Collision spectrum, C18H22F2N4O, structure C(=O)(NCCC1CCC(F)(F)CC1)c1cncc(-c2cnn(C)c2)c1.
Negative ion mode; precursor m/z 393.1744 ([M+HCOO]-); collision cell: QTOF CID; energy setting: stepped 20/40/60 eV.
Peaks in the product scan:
m/z, Int.
158.0724, 376
201.0773, 38
305.1397, 33
307.1558, 53
327.1618, 316
347.1682, 999
393.1746, 26
